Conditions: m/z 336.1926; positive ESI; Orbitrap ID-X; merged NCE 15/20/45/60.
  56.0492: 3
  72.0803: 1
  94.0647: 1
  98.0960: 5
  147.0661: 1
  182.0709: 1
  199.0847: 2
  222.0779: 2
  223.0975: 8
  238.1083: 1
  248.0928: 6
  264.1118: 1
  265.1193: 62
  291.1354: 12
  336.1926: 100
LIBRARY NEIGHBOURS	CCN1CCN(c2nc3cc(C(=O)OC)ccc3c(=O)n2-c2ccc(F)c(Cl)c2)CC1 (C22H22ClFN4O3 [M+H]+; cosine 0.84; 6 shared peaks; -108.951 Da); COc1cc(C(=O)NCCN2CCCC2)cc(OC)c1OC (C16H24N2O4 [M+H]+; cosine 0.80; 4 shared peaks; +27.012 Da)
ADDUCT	[M+H]+
FORMULA	C18H21N7
FRAGMENTS	291.1354 C16H15N6+; 265.1193 C14H13N6+; 248.0928 C14H10N5+
GROUPS	tertiary amine, aniline nitrogen, benzene ring, piperazine, pyrimidine
SMILES	CCN1CCN(c2nc(Nc3ccccc3)c3nccnc3n2)CC1
